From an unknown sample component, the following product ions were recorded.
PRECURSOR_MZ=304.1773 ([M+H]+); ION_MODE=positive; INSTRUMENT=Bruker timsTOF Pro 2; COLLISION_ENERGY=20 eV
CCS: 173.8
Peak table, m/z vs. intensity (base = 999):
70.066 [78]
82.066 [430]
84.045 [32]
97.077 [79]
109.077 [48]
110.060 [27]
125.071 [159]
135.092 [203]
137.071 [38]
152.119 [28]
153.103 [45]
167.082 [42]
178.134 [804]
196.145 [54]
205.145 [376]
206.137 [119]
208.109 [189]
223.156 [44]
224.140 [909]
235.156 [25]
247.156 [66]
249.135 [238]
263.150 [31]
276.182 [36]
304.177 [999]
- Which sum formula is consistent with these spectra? C15H21N5O2
- Elucidated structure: Cc1cc(NC(=O)C(C)N2CC(n3nc(C)cc3C)C2)on1
